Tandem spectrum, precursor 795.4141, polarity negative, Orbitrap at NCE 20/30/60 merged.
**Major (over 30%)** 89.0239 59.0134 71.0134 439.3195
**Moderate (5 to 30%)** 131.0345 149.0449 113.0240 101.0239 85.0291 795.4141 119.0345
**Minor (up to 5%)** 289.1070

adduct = [M-H]-
formula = C41H64O15
fragments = 439.3195 C29H43O3-, 131.0345 C5H7O4-, 89.0239 C3H5O3-, 71.0134 C3H3O2-, 59.0134 C2H3O2-
diagnostic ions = 113.0240 = hexuronic-acid or hexose ring fragment; 59.0134 = acetate or sugar cross-ring ion
class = Lipids and lipid-like molecules > Prenol lipids > Terpene glycosides
groups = carboxylic acid; ester; alcohol; glycoside
smiles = CC1(C)CCC2(C(=O)OC3OC(CO)C(O)C(O)C3O)C(O)CC3(C)C(=CCC4C5(C)CCC(OC6OCC(O)C(O)C6O)C(C)(C(=O)O)C5CCC43C)C2C1
name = Dianchinenoside B
reported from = Dianthus chinensis, Dianthus versicolor
